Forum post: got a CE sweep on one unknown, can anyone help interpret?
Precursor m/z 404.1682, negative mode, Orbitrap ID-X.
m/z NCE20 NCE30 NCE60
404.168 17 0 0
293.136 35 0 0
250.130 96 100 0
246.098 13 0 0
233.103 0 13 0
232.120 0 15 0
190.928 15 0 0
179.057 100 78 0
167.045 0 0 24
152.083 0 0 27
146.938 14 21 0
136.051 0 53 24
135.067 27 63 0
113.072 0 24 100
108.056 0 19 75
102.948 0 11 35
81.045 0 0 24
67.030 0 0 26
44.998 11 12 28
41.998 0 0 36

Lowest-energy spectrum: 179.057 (C7H7N4O2-) on top. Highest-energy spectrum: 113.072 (C5H9N2O-) on top.
ADDUCT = [M-H]-
FRAGMENTS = 293.136 C12H17N6O3-, 250.130 C11H16N5O2-, 246.098 C11H12N5O2-, 233.103 C11H13N4O2-, 179.057 C7H7N4O2-, 167.045 C7H7N2O3-, 152.083 C7H10N3O-, 136.051 C6H6N3O-
FORMULA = C17H23N7O5
CLASS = Carboxylic acids and derivatives / Amino acids, peptides, and analogues
SMILES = CN1C(=O)CC(C(=O)NC(Cc2cnc[nH]2)C(=O)N2CCCC2C(N)=O)NC1=O
NAME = Taltirelin
